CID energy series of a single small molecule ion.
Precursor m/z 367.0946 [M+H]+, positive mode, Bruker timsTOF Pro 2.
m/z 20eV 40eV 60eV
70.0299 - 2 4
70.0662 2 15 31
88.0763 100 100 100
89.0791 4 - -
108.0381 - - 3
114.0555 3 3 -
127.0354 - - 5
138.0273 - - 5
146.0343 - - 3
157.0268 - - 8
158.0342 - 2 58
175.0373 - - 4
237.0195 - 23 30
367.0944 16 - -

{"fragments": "237.0195 C9H8F3O2S+; 158.0342 C8H5F3+; 88.0763 C4H10NO+; 70.0662 C4H8N+", "formula": "C14H17F3N2O4S", "smiles": "CS(=O)(=O)c1cc(CNC(=O)N2CCOCC2)cc(C(F)(F)F)c1"}
